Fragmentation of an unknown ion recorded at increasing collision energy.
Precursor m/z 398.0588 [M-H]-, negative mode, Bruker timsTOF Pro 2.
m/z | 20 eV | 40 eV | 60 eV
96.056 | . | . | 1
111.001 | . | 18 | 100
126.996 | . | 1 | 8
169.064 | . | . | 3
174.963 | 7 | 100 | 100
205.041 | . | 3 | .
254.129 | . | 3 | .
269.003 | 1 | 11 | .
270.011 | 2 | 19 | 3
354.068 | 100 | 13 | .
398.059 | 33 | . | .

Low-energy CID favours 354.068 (C15H17ClN3O3S-), whereas high-energy CID favours 174.963 (C6H4ClO2S-).
FRAGMENTS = 354.068 C15H17ClN3O3S-, 270.011 C10H9ClN3O2S-, 174.963 C6H4ClO2S-, 111.001 C6H4Cl-
FORMULA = C16H18ClN3O5S
SMILES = Cc1c(NS(=O)(=O)c2ccc(C(=O)O)cc2Cl)cnn1C1CCOCC1
